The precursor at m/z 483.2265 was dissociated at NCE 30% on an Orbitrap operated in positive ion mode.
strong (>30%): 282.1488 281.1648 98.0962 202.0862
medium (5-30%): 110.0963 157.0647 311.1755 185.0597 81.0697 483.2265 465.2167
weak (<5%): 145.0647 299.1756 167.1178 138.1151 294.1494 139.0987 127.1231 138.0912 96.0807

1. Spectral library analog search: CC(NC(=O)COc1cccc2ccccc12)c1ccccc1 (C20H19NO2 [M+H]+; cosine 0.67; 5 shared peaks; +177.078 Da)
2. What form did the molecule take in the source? [M+H]+
3. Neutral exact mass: 482.2206
4. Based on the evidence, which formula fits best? C30H30N2O4
5. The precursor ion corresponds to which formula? C30H31N2O4+
6. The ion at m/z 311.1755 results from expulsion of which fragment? C11H8O2
7. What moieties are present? amide; benzene ring
8. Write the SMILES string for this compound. O=C(COc1ccc2ccccc2c1)NC1CCCCC1NC(=O)COc1ccc2ccccc2c1
9. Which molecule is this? 2-(2-naphthyloxy)-N-(2-{[(2-naphthyloxy)acetyl]amino}cyclohexyl)acetamide
